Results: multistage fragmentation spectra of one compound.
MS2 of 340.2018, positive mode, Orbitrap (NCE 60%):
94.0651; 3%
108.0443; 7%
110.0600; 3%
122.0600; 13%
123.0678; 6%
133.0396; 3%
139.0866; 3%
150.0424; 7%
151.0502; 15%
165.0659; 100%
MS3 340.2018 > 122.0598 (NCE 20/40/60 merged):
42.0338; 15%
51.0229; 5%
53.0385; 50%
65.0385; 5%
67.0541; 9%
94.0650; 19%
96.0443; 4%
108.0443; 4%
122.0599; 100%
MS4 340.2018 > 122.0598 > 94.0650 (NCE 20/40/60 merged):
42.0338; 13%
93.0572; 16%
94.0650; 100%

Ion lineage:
C20H26N3O2+ -(C13H18N2O)-> C7H8NO+ -(CO)-> C6H8N+
Which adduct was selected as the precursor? [M+H]+. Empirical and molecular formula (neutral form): C20H25N3O2. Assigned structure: COc1ccc(CNC(=O)NC2CCC(c3ccccc3)CC2)cn1. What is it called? 3-[(6-methoxypyridin-3-yl)methyl]-1-(4-phenylcyclohexyl)urea.
